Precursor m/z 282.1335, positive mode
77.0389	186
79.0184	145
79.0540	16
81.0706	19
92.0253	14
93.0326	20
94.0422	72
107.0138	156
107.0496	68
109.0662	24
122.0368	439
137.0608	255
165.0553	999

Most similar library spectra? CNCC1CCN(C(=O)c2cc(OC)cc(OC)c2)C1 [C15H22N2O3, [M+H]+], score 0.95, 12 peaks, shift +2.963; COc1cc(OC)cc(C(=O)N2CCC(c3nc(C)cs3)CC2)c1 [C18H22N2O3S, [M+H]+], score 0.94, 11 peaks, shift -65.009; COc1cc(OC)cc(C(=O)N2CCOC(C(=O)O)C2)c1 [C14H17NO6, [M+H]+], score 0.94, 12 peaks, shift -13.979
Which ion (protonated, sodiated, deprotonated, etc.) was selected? [M+H]+
What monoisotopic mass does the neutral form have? 281.1263
State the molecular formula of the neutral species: C14H19NO5
Write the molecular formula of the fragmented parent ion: C14H20NO5+
Determine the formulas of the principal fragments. 165.0553 C9H9O3+, 137.0608 C8H9O2+, 122.0368 C7H6O2+, 107.0496 C7H7O+, 94.0422 C6H6O+, 77.0389 C6H5+
Which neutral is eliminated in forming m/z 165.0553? C5H11NO2
Suggested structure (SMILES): CCCOC(=O)CNC(=O)c1cc(OC)cc(OC)c1
MS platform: Bruker timsTOF Pro 2
Energy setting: stepped 20/40/60 eV
Collision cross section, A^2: 169.3
